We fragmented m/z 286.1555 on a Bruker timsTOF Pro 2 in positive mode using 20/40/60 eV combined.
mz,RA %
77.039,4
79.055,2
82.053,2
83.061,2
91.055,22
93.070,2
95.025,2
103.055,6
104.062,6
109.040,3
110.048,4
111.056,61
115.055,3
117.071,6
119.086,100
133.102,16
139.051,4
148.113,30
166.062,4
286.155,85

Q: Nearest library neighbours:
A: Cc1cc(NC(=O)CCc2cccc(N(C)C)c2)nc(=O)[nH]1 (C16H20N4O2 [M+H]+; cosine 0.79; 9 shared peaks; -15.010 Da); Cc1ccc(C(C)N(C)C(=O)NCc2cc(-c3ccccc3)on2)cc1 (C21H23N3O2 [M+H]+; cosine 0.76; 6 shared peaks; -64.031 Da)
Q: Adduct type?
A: [M+H]+
Q: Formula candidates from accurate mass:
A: C16H19N3O2 (+1.7 ppm), C13H20FN3O3 (-2.3 ppm), C11H19F4N3O (+6.3 ppm), C9H16FN9O (+7.2 ppm); 20 CHNOPSFCl formulas within 10 ppm
Q: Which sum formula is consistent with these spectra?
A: C16H19N3O2
Q: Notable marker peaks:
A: 91.055 = benzyl/tropylium, 77.039 = phenyl
Q: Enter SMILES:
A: COc1nccc(C(=O)N(C)Cc2cc(C)ccc2C)n1
